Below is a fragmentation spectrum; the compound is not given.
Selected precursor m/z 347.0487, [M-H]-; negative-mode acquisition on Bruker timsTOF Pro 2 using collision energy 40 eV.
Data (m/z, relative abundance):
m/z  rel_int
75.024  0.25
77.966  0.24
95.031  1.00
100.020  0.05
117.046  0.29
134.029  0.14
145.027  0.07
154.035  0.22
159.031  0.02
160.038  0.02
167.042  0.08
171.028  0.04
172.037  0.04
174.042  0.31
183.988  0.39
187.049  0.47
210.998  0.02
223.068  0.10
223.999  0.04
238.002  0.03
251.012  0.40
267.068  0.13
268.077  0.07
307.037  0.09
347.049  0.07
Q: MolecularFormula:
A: C14H12F4N2O2S
Q: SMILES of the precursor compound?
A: NS(=O)(=O)c1ccc(NCc2ccccc2F)cc1C(F)(F)F
